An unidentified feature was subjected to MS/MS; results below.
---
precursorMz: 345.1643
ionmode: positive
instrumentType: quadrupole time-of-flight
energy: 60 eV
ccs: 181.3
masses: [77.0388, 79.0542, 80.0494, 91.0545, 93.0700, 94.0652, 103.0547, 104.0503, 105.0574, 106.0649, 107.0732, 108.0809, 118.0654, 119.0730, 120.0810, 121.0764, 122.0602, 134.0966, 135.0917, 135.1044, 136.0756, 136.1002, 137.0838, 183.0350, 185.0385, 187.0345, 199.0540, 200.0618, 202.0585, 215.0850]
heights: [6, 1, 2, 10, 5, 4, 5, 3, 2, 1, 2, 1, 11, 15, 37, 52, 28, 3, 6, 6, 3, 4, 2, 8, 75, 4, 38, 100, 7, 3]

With [M+H]+ as the ion type, we get M = 345.1643 - 1.0073 = 344.1570.
Exam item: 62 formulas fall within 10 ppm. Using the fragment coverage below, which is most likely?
C16H25FN2O3S +0.1 ppm, 97%
C12H24N8S2 +1.4 ppm, 90%
C17H18F2N6 +2.7 ppm, 91%
C19H24N2O2S +3.4 ppm, 97%
C16H28N2O2S2 -6.4 ppm, 97%
NOTE: C19H24N2O2S and C16H28N2O2S2 tie on coverage -> reporting C19H24N2O2S (+3.4 ppm, RDBE 9)
The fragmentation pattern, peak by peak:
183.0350 C8H9NO2S+, loss of C11H16N
135.1044 C9H13N+, loss of C10H12NO2S
120.0810 C8H10N+, loss of C11H15NO2S
119.0730 C8H9N+, loss of C11H16NO2S
118.0654 C8H8N+, loss of C11H17NO2S
103.0547 C8H7+, loss of C11H18N2O2S
93.0700 C7H9+, loss of C12H16N2O2S
91.0545 C7H7+, loss of C12H18N2O2S
77.0388 C6H5+, loss of C13H20N2O2S; phenyl
Name: 3-(dimethylamino)-4-methyl-N-(1-phenylcyclobutyl)benzene-1-sulfonamide; Formula: C19H24N2O2S; SMILES: Cc1ccc(S(=O)(=O)NC2(c3ccccc3)CCC2)cc1N(C)C
